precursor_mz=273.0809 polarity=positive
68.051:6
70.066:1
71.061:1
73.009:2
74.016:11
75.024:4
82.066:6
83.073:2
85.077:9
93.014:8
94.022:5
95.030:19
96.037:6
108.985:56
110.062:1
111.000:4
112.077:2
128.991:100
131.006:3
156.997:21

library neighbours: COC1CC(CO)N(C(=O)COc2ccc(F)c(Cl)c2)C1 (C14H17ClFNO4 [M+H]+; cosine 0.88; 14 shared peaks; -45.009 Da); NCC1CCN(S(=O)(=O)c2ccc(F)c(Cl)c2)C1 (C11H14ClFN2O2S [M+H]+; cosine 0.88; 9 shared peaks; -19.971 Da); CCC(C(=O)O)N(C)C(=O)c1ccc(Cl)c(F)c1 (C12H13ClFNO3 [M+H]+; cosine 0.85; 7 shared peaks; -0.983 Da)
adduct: [M+H]+
candidate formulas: C13H12N4OS (+1.6 ppm), C12H14ClFN2O2 (+3.1 ppm), C11H14FN2O3P (+3.7 ppm), C9H12N4O6 (-7.6 ppm), C14H13N2O2P (+7.9 ppm); 33 CHNOPSFCl formulas within 10 ppm
formula: C12H14ClFN2O2
fragments: 128.991 C6H3ClF+; 95.030 C6H4F+; 93.014 C6H2F+; 85.077 C4H9N2+; 82.066 C5H8N+
smiles: NC1CCN(C(=O)COc2ccc(F)c(Cl)c2)C1
instrument: Bruker timsTOF Pro 2
collision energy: 60 eV
